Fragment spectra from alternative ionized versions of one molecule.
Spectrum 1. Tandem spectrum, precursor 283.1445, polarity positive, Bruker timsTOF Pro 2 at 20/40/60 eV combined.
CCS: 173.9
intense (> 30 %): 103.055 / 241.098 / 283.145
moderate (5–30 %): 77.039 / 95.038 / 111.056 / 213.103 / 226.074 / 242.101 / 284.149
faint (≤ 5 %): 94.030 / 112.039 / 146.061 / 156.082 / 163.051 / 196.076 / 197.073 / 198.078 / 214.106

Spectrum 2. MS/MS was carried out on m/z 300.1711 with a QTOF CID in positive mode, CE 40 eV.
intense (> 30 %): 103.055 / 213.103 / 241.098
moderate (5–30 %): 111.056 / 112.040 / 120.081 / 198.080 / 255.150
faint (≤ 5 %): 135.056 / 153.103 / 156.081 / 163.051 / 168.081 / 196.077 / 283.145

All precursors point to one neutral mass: 299.1638 from 283.1445 as [M+H-NH3]+, 299.1638 from 300.1711 as [M+H]+.
1. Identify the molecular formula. C17H21N3O2
2. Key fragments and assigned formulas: from the [M+H]+ precursor, 241.098 C14H13N2O2+; 213.103 C13H13N2O+; 120.081 C8H10N+; 111.056 C5H7N2O+; 103.055 C8H7+
3. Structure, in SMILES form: C(C)(N)(C(=O)Nc1cncc(OCCC)c1)c1ccccc1
